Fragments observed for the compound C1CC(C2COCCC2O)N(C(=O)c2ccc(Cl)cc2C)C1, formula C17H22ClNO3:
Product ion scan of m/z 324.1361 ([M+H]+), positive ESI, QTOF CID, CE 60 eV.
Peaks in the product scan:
153.0108	45
125.0159	100
98.9998	8
89.0386	19
